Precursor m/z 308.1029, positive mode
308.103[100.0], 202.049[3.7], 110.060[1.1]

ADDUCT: [M+H]+
CANDIDATE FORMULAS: C17H13N3O3 (-0.2 ppm), C9H15ClFN7O2 (-1.2 ppm), C8H19ClFN3O6 (+3.2 ppm), C12H22ClN3S2 (+4.1 ppm); 22 CHNOPSFCl formulas within 5 ppm
FORMULA: C17H13N3O3
PRECURSOR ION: C17H14N3O3+
SMILES: O=c1ccc(-c2ccc3c(c2)OCO3)nn1Cc1cccnc1
INSTRUMENT: Orbitrap ID-X
COLLISION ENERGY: 20% (normalized)
